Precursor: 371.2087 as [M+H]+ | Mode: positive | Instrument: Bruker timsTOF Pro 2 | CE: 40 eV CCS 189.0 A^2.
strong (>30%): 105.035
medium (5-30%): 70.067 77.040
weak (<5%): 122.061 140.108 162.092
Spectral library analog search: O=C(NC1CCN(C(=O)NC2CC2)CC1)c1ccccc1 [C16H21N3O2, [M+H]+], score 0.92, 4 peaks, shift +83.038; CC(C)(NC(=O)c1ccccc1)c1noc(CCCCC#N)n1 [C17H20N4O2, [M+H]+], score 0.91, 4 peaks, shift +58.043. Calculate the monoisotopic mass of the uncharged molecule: 370.2005. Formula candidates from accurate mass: C14H32Cl2N6O (-0.1 ppm), C20H26N4O3 (+2.5 ppm), C17H27F5N2O (-7.9 ppm); 55 CHNOPSFCl formulas within 10 ppm. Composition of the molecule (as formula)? C20H26N4O3. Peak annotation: 105.035 C7H5O+, 77.040 C6H5+, 70.067 C4H8N+. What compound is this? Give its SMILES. CC(C)C(=O)N1CCCC1c1nc(C(C)(C)NC(=O)c2ccccc2)no1.
